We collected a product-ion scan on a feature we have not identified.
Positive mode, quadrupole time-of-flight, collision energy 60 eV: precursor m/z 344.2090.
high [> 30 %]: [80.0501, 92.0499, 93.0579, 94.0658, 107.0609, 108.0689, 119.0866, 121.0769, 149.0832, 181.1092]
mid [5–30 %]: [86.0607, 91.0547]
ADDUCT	[M+H]+
PRECURSOR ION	C18H26N5O2+
FRAGMENTS	181.1092 C8H13N4O+; 149.0832 C7H9N4+; 121.0769 C7H9N2+; 119.0866 C9H11+; 108.0689 C6H8N2+; 94.0658 C6H8N+; 92.0499 C6H6N+; 80.0501 C5H6N+
DIAGNOSTIC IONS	91.0547 = benzyl/tropylium
FORMULA	C18H25N5O2
GROUPS	amide, methoxy, tertiary amine, benzene ring, pyrrolidine
SMILES	COC1CN(CC(=O)NCCc2ccccc2C)CC1c1c[nH]nn1
